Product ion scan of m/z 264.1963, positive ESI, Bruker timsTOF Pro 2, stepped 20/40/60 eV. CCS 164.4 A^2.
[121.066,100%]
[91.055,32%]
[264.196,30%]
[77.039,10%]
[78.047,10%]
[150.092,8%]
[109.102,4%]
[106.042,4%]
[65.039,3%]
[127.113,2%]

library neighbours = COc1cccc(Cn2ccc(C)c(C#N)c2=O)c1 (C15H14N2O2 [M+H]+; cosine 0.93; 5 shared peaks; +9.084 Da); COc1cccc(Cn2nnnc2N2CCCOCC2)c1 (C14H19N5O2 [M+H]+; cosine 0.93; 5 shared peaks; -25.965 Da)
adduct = [M+H]+
neutral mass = 263.1885
candidate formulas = C16H25NO2 (+1.9 ppm), C13H26FNO3 (-2.5 ppm), C11H26ClN5 (+5.1 ppm), C9H22FN7O (+7.7 ppm); 5 CHNOPSFCl formulas within 10 ppm
formula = C16H25NO2
smiles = COc1cccc(CNCC2CCOC2C(C)C)c1
